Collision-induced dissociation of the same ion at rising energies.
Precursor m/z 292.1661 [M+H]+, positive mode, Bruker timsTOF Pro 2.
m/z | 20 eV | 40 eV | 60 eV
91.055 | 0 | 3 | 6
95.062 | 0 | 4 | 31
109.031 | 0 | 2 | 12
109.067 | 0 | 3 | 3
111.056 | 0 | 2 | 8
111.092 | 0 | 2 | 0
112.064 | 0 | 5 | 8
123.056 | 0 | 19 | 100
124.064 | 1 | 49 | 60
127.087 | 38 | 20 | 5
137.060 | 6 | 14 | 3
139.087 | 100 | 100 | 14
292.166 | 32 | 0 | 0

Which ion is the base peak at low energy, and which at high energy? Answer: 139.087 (C7H11N2O+) and 123.056 (C6H7N2O+), respectively.
{"fragments": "139.087 C7H11N2O+; 137.060 C8H9O2+; 127.087 C6H11N2O+; 124.064 C6H8N2O+; 123.056 C6H7N2O+; 95.062 C5H7N2+", "formula": "C15H21N3O3", "smiles": "COc1c(CNC(=O)c2occc2C(C)C)c(C)nn1C"}
